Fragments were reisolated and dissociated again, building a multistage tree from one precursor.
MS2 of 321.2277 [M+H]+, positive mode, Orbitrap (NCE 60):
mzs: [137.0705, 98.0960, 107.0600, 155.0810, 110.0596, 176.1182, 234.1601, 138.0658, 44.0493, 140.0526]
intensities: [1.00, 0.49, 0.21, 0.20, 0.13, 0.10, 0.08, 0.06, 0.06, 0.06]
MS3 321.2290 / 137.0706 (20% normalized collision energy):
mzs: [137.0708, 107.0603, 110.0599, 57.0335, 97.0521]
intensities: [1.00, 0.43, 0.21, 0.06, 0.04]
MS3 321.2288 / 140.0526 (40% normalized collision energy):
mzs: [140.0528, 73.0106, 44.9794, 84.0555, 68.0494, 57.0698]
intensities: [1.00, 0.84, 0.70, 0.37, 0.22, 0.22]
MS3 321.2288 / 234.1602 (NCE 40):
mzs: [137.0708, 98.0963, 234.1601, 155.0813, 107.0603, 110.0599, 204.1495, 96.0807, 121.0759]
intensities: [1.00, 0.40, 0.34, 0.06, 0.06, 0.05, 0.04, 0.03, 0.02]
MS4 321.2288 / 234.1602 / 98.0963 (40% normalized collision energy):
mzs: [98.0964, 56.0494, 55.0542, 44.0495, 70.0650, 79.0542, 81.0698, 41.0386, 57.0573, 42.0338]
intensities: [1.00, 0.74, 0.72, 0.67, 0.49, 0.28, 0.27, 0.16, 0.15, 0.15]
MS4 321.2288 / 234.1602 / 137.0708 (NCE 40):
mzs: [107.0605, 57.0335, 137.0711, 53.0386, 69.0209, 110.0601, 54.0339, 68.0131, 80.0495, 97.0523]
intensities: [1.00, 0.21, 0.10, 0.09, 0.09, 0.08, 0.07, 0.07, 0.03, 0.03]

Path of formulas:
C17H29N4O2+, minus C10H20N2O gives C7H9N2O+
C17H29N4O2+, minus C4H9NO gives C13H20N3O+, minus C7H8N2O gives C6H12N+
C17H29N4O2+, minus C4H9NO gives C13H20N3O+, minus C6H11N gives C7H9N2O+
Best-fit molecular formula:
C17H28N4O2
Write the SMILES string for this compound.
C1CCN(Cc2n[nH]c3c2COCC3)C(CN2CCOCC2)C1
